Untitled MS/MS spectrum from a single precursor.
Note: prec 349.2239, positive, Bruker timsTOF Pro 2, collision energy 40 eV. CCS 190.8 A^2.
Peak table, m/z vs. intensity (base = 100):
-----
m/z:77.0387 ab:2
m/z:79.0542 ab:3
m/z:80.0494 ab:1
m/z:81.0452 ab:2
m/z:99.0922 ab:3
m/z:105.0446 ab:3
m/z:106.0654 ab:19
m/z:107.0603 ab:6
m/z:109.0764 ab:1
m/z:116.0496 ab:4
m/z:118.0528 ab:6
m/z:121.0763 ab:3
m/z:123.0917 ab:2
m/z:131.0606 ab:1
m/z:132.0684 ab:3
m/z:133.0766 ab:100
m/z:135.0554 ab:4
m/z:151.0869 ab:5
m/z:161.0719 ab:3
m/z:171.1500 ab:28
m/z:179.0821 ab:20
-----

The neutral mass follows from [M+H]+ as 349.2239 - 1.0073 = 348.2166 Da.
formula_candidates=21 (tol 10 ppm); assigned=C18H28N4O3; error=+1.4 ppm; rdbe=7
Main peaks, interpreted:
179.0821 C9H11N2O2+, loss of C9H18N2O
171.1500 C9H19N2O+, loss of C9H10N2O2
151.0869 C8H11N2O+, loss of C10H18N2O2
133.0766 C8H9N2+, loss of C10H20N2O3
118.0528 C7H6N2+, loss of C11H23N2O3
107.0603 C6H7N2+, loss of C12H22N2O3
106.0654 C7H8N+, loss of C11H21N3O3
Note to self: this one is O=C(c1c[nH]nc1C1CCOCC1)N1CCN(CC2CCOC2)CC1, C18H28N4O3.
